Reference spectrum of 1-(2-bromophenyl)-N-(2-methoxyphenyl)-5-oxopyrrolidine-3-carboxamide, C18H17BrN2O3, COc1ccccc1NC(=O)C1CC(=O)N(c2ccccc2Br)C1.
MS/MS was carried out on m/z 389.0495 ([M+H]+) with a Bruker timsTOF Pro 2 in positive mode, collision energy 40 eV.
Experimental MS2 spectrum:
(104.050 3%) C7H6N+
(105.058 10%) C7H7N+
(109.053 5%) C6H7NO+
(124.076 21%) C7H10NO+
(130.066 6%) C9H8N+
(131.073 3%) C9H9N+
(159.068 12%) C10H9NO+
(160.076 9%) C10H10NO+
(178.086 5%) C10H12NO2+
(183.976 100%) C7H7BrN+
(188.071 4%) C11H10NO2+
(206.081 12%) C11H12NO3+
(237.986 7%) C10H9BrNO+
CCS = 185.1
